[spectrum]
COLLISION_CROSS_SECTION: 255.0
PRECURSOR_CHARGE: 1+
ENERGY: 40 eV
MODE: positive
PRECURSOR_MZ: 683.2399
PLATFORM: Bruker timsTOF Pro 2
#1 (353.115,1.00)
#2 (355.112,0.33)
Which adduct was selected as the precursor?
[2M+Na]+
Molecular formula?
C17H19ClN4O
